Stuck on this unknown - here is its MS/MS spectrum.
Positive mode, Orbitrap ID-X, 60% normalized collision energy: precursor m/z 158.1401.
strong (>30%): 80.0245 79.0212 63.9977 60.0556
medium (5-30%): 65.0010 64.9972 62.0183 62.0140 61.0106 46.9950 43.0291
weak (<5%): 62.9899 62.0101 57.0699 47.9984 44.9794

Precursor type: [M+H]+. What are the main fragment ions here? 80.0245 C3H2N3+; 60.0556 CH6N3+; 57.0699 C4H9+; 43.0291 CH3N2+. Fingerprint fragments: 57.0699 = butyl cation. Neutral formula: C6H15N5. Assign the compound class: Organonitrogen compounds / Guanidines. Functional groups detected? guanidine. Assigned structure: CCCCN=C(N)N=C(N)N. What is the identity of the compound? Buformin.
